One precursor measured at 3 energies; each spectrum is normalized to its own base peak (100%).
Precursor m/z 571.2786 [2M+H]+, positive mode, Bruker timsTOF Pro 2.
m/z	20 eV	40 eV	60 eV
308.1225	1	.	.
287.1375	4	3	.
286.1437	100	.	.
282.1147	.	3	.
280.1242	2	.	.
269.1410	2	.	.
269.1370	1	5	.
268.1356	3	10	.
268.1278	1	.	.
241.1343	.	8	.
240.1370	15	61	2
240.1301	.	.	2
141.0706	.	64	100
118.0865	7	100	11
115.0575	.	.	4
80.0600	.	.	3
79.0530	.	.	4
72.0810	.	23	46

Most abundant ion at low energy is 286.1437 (C17H20NO3+); at high energy it is 141.0706 (C11H9+).
Annotated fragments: 286.1437 C17H20NO3+, 268.1356 C17H18NO2+, 240.1370 C16H18NO+, 141.0706 C11H9+, 118.0865 C5H12NO2+, 72.0810 C4H10N+
What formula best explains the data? C17H19NO3
Give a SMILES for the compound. CC(C)C(NC(=O)Cc1cccc2ccccc12)C(=O)O
Identify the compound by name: (2S)-3-methyl-2-[2-(naphthalen-1-yl)acetamido]butanoic acid
